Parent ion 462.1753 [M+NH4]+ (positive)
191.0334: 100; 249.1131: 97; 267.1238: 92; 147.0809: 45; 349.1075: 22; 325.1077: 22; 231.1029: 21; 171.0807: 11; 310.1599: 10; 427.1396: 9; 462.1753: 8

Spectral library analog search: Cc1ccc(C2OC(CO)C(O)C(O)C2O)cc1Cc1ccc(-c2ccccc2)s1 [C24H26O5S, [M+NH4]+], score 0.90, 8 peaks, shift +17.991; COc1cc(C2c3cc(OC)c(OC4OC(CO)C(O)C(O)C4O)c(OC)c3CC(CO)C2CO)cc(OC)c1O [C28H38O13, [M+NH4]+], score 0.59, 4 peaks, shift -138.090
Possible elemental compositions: C24H25FO5S (+1.8 ppm), C27H25ClN2S (-2.8 ppm), C15H16F4N10O2 (+4.7 ppm), C16H22ClFN8O4 (-4.9 ppm); 136 CHNOPSFCl formulas within 5 ppm
Proposed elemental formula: C24H25FO5S
Which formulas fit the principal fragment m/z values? 267.1238 C14H19O5+, 171.0807 C12H11O+, 147.0809 C10H11O+
Chemical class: Organooxygen compounds / Carbohydrates and carbohydrate conjugates
Best-matching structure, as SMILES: Cc1ccc(C2OC(CO)C(O)C(O)C2O)cc1Cc1ccc(-c2ccc(F)cc2)s1
Assigned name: Canagliflozin
MS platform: Orbitrap ID-X
Energy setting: NCE 15
